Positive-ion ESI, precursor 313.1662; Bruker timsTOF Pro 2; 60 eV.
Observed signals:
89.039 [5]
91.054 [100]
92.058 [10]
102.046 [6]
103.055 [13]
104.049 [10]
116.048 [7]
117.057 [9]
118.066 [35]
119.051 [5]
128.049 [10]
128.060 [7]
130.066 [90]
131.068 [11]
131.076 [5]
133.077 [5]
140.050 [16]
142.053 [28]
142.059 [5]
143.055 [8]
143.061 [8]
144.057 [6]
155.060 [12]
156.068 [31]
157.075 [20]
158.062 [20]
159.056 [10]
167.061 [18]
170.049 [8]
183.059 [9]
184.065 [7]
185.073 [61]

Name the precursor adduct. [M+H]+. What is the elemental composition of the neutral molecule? C17H20N4O2. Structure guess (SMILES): Cc1ccccc1-n1cc(C(=O)NC2CCC(C(N)=O)C2)cn1.
